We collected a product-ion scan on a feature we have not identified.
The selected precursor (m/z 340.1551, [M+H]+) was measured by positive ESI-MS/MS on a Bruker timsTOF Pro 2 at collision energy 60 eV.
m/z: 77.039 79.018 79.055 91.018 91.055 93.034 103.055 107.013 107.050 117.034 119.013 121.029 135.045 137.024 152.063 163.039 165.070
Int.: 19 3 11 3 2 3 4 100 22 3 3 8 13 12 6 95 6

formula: C20H21NO4
smiles: CC1CN(C(=O)c2cccc3c2OCCO3)CC(c2ccccc2)O1
